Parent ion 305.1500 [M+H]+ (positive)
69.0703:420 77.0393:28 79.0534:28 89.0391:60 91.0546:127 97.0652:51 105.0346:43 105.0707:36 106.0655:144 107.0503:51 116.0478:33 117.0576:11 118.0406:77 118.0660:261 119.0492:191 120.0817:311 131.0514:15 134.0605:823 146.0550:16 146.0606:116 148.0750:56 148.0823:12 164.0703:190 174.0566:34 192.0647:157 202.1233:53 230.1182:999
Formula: C16H20N2O4
Groups: carboxylic acid, amide, benzene ring
Name: 2-({4-[(cyclopentylformamido)methyl]phenyl}formamido)acetic acid
Smiles: O=C(O)CNC(=O)c1ccc(CNC(=O)C2CCCC2)cc1
Instrument: Bruker timsTOF Pro 2
Collision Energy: 40 eV
Ccs: 185.6
